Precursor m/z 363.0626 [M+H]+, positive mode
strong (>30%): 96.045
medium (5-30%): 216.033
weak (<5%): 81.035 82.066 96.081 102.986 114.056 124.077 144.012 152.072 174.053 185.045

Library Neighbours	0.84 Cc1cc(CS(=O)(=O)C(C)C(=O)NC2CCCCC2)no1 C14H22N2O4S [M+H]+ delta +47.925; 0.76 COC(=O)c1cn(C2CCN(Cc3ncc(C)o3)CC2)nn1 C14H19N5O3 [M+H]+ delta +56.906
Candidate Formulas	C14H13F3N2O4S (+1.4 ppm), C12H16ClN4O5P (+1.8 ppm), C19H16ClFO2S (+2.7 ppm), C11H14N4O8S (+5.8 ppm); 159 CHNOPSFCl formulas within 10 ppm
Formula	C14H13F3N2O4S
Precursor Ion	C14H14F3N2O4S+
Fragments	216.033 C8H10NO4S+
Smiles	Cc1cc(CS(=O)(=O)C(C)C(=O)Nc2ccc(F)c(F)c2F)no1
Name	2-[(5-methyl-1,2-oxazol-3-yl)methanesulfonyl]-N-(2,3,4-trifluorophenyl)propanamide
Instrument	Bruker timsTOF Pro 2
Collision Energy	40 eV
Ccs	174.0
